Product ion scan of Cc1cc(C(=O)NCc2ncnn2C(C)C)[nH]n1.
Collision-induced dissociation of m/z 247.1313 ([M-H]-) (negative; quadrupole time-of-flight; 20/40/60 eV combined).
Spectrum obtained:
(81.0457 10) <C4H5N2->, (83.0614 11) <C4H7N2->, (110.0720 4) <C5H8N3->, (124.0519 13) <C5H6N3O->, (136.0517 7) <C6H6N3O->, (205.0843 56) <C8H9N6O->, (247.1315 100) <C11H15N6O->
